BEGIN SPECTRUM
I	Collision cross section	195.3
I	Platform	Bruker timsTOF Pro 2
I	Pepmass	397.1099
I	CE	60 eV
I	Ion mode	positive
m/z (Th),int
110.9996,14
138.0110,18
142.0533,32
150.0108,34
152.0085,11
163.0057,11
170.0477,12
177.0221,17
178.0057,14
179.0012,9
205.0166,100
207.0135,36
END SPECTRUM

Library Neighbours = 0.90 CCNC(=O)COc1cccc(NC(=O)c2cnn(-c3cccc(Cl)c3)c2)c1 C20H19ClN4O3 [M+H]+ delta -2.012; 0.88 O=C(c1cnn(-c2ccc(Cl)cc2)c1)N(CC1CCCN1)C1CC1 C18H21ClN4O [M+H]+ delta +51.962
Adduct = [M+H]+
Formula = C17H21ClN4O3S
Fragments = 205.0166 C10H6ClN2O+; 177.0221 C9H6ClN2+; 110.9996 C6H4Cl+
Groups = amide; sulfonamide; benzene ring; piperidine; pyrazole; aryl chloride
Smiles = CCS(=O)(=O)NC1CCN(C(=O)c2cnn(-c3ccc(Cl)cc3)c2)CC1
